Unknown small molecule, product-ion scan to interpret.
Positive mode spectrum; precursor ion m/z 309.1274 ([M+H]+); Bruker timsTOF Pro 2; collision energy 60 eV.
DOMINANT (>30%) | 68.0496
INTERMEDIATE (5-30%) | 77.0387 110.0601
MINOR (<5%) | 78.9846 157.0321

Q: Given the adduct [M+H]+, what is the neutral mass? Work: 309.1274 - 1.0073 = 308.1201 Da.
Of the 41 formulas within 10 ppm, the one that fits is C15H20N2O3S (+2.1 ppm, RDBE 7).
Fragment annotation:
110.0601 C6H8NO+, loss of C9H13NO2S
78.9846 CH3O2S+, loss of C14H18N2O
77.0387 C6H5+, loss of C9H16N2O3S; phenyl
68.0496 C4H6N+, loss of C11H15NO3S
Matched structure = [2-(benzenesulfonyl)ethyl][(3,5-dimethyl-1,2-oxazol-4-yl)methyl]methylamine, C15H20N2O3S, Cc1noc(C)c1CN(C)CCS(=O)(=O)c1ccccc1
